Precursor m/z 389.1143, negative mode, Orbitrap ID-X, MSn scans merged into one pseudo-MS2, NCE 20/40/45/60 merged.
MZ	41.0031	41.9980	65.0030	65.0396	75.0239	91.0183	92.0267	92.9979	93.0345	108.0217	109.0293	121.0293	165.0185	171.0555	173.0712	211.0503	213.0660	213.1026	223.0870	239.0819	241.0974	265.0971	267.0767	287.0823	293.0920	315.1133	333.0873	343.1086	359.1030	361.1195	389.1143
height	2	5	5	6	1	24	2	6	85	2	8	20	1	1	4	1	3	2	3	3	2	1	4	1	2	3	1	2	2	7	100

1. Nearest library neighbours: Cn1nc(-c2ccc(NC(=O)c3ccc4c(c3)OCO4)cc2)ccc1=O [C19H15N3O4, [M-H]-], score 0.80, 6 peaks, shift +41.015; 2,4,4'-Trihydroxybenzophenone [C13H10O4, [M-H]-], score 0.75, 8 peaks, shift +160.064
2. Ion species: [M-H]-
3. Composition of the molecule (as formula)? C22H18N2O5
4. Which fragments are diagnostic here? 41.9980 = cyanate
5. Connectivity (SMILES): O=C(Nc1ccc2c(c1)N(C(=O)c1ccco1)CCC2)c1ccc2c(c1)OCO2
